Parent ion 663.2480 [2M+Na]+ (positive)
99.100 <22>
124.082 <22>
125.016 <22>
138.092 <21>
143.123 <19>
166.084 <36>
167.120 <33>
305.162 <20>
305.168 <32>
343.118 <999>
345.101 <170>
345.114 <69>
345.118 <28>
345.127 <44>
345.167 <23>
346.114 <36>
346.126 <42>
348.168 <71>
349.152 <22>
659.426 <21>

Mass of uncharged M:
320.1292
Chemical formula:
C17H21ClN2O2
Product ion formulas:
343.118 C17H21ClN2NaO2+; 167.120 C9H15N2O+
Diagnostic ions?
125.016 = chlorobenzyl
Putative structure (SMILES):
O=C(NCc1ccccc1Cl)C1CC(=O)N(C2CCCC2)C1
Which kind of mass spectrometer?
Bruker timsTOF Pro 2
Collision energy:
60 eV
CCS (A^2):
251.4
